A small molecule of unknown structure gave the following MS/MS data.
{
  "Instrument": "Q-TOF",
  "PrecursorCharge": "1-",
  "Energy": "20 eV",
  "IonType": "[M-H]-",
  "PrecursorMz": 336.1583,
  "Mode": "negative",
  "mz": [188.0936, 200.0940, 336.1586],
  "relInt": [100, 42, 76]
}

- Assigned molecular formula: C17H19N7O
- Elucidated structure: CCc1nnc(C2CN(C(=O)c3ccc(C)nc3)Cc3c[nH]nc32)[nH]1
